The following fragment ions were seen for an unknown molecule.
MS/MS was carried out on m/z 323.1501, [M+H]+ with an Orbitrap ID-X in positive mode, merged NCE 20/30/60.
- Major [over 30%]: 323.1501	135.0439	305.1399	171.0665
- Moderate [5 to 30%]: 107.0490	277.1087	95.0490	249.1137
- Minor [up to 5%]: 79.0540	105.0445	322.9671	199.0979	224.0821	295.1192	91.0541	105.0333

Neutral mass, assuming [M+H]+: 323.1501 - 1.0073 = 322.1428 Da.
Formula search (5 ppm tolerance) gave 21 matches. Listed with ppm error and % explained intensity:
C18H18N4O2 -0.5 ppm, 100%
C9H20FN8O2P -0.8 ppm, 87%
C10H20ClFN8O -1.4 ppm, 83%
C15H19FN4O3 -4.0 ppm, 97%
Result: C18H18N4O2 explains the most MS/MS signal at -0.5 ppm, RDBE 12.
Assign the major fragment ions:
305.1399 C18H17N4O+, loss of water (H2O)
277.1087 C16H13N4O+, loss of C2H6O
171.0665 C9H7N4+, loss of C9H12O2
135.0439 C8H7O2+, loss of C10H12N4; methylenedioxybenzyl or methoxybenzoyl
107.0490 C7H7O+, loss of C11H12N4O
Solution: N-{2-CYCLOBUTYL-[1,2,4]TRIAZOLO[1,5-A]PYRIDIN-8-YL}-2-METHOXYBENZAMIDE (C18H18N4O2), SMILES COc1ccccc1C(=O)Nc1cccn2nc(C3CCC3)nc12.
